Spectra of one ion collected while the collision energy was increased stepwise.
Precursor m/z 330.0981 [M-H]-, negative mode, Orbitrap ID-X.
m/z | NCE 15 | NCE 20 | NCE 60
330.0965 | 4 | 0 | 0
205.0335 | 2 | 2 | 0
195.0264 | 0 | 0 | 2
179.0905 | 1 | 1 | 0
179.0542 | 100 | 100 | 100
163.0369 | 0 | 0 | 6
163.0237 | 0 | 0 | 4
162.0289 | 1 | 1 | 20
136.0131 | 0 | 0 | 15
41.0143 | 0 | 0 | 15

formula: C13H13F4N5O
smiles: Cc1cccc(NC(=O)NC(C)c2nc(C(F)(F)F)n[nH]2)c1F
